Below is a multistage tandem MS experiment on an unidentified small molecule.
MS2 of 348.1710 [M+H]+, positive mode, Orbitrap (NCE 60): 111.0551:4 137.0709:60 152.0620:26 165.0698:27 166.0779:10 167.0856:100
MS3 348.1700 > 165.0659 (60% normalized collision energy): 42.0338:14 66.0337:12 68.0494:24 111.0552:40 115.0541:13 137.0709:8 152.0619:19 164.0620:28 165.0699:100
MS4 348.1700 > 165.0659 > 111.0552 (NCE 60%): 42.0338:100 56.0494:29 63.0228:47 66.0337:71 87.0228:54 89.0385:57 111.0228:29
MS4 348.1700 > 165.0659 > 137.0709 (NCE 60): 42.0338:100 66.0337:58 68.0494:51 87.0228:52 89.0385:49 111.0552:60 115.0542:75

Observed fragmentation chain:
C21H22N3O2+ -(C13H13N)-> C8H9N2O2+ -(C3H2O)-> C5H7N2O+
C21H22N3O2+ -(C13H13N)-> C8H9N2O2+ -(CO)-> C7H9N2O+
FORMULA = C21H21N3O2
SMILES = c1cc(=O)n(C(C)C(=O)NC(c2ccccc2)c2ccccc2)nc1C
